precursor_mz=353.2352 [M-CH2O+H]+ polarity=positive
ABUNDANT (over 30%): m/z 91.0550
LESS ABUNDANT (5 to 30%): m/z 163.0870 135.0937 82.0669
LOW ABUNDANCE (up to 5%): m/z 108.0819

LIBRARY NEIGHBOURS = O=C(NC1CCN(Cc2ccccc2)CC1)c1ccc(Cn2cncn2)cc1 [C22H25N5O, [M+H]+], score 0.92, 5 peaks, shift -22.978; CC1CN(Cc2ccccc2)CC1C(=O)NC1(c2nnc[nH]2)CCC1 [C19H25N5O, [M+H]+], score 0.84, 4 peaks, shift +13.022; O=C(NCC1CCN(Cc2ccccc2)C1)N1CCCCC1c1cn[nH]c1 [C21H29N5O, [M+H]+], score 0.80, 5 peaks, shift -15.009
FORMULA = C22H30N4O2
NAME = 1-(1-methyl-1H-pyrazol-4-yl)-3-({[4-(2-methylphenyl)oxan-4-yl]methyl}amino)piperidin-2-one
SMILES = O1CCC(CNC2CCCN(c3cnn(C)c3)C2=O)(c2ccccc2C)CC1
INSTRUMENT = Bruker timsTOF Pro 2
COLLISION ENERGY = 60 eV
CCS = 191.6
